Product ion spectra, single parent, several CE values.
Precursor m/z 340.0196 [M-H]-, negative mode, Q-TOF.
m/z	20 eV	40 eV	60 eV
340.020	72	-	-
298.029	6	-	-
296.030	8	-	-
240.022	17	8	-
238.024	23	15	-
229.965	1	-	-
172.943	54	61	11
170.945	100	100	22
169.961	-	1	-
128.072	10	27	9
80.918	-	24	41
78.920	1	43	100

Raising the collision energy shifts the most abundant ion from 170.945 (C6H4BrO-) to 78.920 (Br-).
Fragment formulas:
238.024 C11H13BrN-, 170.945 C6H4BrO-, 128.072 C6H10NO2-, 78.920 Br-
Formula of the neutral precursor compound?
C14H16BrNO4
What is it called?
1-[2-(3-bromophenoxy)acetyl]piperidine-3-carboxylic acid
Deduced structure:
O=C(O)C1CCCN(C(=O)COc2cccc(Br)c2)C1
